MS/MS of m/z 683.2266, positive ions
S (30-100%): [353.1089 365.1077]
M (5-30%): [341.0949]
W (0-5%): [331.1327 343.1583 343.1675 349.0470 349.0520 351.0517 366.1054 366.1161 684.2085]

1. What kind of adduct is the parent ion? [2M+Na]+
2. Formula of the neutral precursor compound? C15H17F3N2O3
3. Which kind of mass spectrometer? Bruker timsTOF Pro 2
4. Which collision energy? 20 eV
5. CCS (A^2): 242.3
